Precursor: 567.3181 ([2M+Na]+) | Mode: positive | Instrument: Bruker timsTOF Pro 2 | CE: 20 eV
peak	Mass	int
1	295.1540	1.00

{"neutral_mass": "272.1637", "formula": "C15H20N4O", "precursor_ion": "C30H40N8NaO2+", "fragments": "295.1540 C15H20N4NaO+"}
